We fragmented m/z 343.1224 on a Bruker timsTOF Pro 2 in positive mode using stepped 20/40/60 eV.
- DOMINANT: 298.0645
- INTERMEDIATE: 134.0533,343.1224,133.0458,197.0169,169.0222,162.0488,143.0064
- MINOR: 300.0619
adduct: [M+H]+
candidate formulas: C16H20ClFN2O3 (+1.4 ppm), C17H15FN4O3 (+6.7 ppm), C10H18F3N6O2P (-8.7 ppm); 75 CHNOPSFCl formulas within 10 ppm
formula: C16H20ClFN2O3
fragments: 298.0645 C14H14ClFNO3+, 134.0533 C9H7F+, 133.0458 C9H6F+
neutral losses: C2H7N (dimethylamine or ethylamine) to 298.0645
smiles: CN(C)CCN(CC(=O)O)C(=O)C1CC1c1c(F)cccc1Cl
name: 2-{1-[2-(2-chloro-6-fluorophenyl)cyclopropyl]-N-[2-(dimethylamino)ethyl]formamido}acetic acid
